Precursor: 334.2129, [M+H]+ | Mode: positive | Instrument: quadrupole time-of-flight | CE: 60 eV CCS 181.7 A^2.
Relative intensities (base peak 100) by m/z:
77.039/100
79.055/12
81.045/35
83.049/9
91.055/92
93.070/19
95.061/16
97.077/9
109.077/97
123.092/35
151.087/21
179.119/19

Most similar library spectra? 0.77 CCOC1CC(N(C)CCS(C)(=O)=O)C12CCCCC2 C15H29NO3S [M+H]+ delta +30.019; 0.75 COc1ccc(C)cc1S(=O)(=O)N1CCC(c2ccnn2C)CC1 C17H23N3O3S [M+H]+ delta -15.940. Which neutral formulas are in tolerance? C18H27N3O3 (+1.1 ppm), C15H28FN3O4 (-2.3 ppm), C14H23N9O (+9.2 ppm); 17 CHNOPSFCl formulas within 10 ppm. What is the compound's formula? C18H27N3O3. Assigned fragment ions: 179.119 C10H15N2O+; 151.087 C8H11N2O+; 123.092 C7H11N2+; 109.077 C6H9N2+; 93.070 C7H9+; 91.055 C7H7+; 81.045 C4H5N2+; 77.039 C6H5+. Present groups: amide; pyrazole. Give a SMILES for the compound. c1(C2OCCCC2NC(=O)C2CC23CCOCC3)cnn(CC)c1. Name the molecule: N-[(2R,3S)-2-(1-ethyl-1H-pyrazol-4-yl)oxan-3-yl]-6-oxaspiro[2.5]octane-1-carboxamide.
